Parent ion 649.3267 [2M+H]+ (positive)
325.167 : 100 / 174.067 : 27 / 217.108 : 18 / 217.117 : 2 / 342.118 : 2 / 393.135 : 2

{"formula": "C18H20N4O2", "smiles": "Cc1cccc(OCCNC(=O)c2cnc3cc(C)nn3c2C)c1", "instrument": "Bruker timsTOF Pro 2", "collision_energy": "stepped 20/40/60 eV", "ccs": "248.0"}
